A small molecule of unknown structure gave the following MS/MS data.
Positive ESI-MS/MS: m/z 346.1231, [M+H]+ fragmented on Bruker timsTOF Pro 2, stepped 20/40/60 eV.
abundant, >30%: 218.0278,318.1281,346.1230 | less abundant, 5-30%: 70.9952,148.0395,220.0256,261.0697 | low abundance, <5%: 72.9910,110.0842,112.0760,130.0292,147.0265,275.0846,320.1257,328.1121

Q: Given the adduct [M+H]+, what is the neutral mass? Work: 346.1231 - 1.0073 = 345.1158 Da.
Tolerance 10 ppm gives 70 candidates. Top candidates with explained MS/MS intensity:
C11H25Cl2N5OS +0.4 ppm, 87%
C10H19N9OS2 +1.2 ppm, 89%
C17H19N3O3S +3.2 ppm, 95%
C9H23N5O5S2 +5.1 ppm, 88%
Preferred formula C17H19N3O3S -- +3.2 ppm, RDBE 10, strongest fragment support.
Fragment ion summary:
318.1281 C16H20N3O2S+, loss of carbon monoxide (CO)
261.0697 C13H13N2O2S+, loss of C4H7NO
218.0278 C11H8NO2S+, loss of C6H12N2O
The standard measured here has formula C17H19N3O3S and structure CC1(C)C(=O)NCCN1Cc1csc(-c2cccc(C(=O)O)c2)n1.
